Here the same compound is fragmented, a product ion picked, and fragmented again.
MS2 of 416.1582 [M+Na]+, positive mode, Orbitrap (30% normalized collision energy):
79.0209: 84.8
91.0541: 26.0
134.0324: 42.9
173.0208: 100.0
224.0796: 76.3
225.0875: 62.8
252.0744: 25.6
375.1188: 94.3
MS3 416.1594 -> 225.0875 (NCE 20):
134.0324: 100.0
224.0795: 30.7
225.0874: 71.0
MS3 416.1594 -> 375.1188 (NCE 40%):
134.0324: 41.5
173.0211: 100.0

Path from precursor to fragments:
C22H23N3NaO4+ -(C3H5)-> C19H18N3NaO4+
Q: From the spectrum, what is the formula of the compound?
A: C22H23N3O4
Q: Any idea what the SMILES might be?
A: C=CCOc1cc(OC)ccc1C(=O)NC(C)c1nc(Cc2ccccc2)no1
